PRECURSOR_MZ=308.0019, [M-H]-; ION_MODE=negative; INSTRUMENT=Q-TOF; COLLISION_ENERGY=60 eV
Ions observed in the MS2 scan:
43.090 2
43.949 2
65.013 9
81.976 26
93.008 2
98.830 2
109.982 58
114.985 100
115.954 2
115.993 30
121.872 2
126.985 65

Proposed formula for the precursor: C11H7ClN5O2S-. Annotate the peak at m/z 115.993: C2H2N3OS-. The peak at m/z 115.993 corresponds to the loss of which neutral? C9H5ClN2O. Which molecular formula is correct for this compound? C11H8ClN5O2S. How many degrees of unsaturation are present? 10. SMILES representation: Oc1nnc(SCc2nnc(-c3cccc(Cl)c3)o2)[nH]1.
